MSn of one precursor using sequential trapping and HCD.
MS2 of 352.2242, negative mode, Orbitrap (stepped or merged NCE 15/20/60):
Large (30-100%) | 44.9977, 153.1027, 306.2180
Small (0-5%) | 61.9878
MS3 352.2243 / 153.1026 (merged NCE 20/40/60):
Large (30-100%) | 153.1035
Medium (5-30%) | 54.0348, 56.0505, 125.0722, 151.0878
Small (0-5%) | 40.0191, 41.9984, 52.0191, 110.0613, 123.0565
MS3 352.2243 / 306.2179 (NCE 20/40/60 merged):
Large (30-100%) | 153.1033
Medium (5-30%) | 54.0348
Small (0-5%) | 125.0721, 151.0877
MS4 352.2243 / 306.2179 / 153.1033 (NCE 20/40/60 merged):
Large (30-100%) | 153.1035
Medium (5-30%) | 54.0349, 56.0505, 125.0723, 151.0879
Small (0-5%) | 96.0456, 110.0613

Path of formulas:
C18H30N3O4-, minus C10H17NO3 gives C8H13N2O-
C18H30N3O4-, minus CH2O2 gives C17H28N3O2-, minus C9H15NO gives C8H13N2O-
Adduct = [M+HCOO]-
Formula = C17H29N3O2
Smiles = CC(NC(=O)N1CCCC1C(=O)NC1CC1)C1CCCCC1
